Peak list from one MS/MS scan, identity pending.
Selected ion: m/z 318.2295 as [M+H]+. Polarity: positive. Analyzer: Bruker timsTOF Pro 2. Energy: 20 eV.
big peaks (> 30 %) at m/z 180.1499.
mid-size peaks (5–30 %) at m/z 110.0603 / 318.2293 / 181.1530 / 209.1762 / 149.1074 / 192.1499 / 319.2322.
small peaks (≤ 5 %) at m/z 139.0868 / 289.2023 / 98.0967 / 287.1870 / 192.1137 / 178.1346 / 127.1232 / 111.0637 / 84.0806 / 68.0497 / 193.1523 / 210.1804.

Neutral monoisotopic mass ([M+H]+): 318.2295 - 1.0073 = 317.2222 Da
With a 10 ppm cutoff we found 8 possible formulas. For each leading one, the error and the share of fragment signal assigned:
C14H28FN5O2 -1.5 ppm, 74%
C17H27N5O +2.1 ppm, 87%
C14H31N5OS -8.5 ppm, 74%
C17H27N5O (+2.1 ppm, RDBE 7) gives the best fit to the product ions.
The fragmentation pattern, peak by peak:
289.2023 C16H25N4O+, loss of CH3N
209.1762 C11H21N4+, loss of C6H7NO
192.1499 C11H18N3+, loss of C6H10N2O
180.1499 C10H18N3+, loss of C7H10N2O
149.1074 C9H13N2+, loss of C8H15N3O
139.0868 C7H11N2O+, loss of C10H17N3
110.0603 C6H8NO+, loss of C11H20N4
The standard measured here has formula C17H27N5O and structure Cc1noc(C)c1CNCC1CCCN(C)C1c1ccnn1C.
